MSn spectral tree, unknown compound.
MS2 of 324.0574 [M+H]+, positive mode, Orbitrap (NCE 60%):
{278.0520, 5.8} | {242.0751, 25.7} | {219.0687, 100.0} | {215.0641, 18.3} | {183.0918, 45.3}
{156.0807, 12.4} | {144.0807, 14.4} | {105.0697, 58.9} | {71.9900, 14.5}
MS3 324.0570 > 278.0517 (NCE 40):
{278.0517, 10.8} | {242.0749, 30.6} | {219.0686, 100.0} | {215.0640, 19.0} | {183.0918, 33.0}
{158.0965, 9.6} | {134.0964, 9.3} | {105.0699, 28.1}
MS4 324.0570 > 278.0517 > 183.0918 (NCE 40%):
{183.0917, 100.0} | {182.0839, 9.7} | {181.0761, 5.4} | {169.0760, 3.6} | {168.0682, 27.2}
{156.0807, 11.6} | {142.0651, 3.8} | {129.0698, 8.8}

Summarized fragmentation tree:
C14H15ClN3O2S+ -(CH2O2)-> C13H13ClN3S+ -(CH2ClNS)-> C12H11N2+
1. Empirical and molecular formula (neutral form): C14H14ClN3O2S
2. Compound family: Thioethers / Aryl thioethers
3. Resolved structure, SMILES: Cc1cccc(Nc2cc(Cl)nc(SCC(=O)O)n2)c1C
4. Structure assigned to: Pirinixic acid
